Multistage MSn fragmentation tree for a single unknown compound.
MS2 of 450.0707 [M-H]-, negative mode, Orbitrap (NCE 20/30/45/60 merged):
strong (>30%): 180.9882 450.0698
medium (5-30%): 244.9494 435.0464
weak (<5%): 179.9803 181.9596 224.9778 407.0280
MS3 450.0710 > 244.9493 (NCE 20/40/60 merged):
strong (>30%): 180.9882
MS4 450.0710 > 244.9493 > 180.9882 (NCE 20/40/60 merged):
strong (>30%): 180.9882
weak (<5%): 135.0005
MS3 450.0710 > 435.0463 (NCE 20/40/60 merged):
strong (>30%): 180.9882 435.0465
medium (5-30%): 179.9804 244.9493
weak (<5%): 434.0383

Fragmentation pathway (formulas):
C20H21ClN3O3S2- -(CH3)-> C19H18ClN3O3S2-
Formula: C20H22ClN3O3S2
Smiles: Clc1ccc2sc(S(=O)(=O)Nc3ccc(OC)c(N4CCNCC4)c3)c(C)c2c1
